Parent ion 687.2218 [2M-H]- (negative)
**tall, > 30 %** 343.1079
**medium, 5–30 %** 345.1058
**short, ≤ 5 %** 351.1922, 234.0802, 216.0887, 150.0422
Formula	C16H17ClN6O
Precursor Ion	C32H33Cl2N12O2-
Fragments	343.1079 C16H16ClN6O-
Smiles	O=c1nc(NCC2CCN(c3ccccc3Cl)C2)[nH]c2[nH]ncc12
Instrument	Bruker timsTOF Pro 2
Collision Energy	20/40/60 eV combined
Ccs	266.6
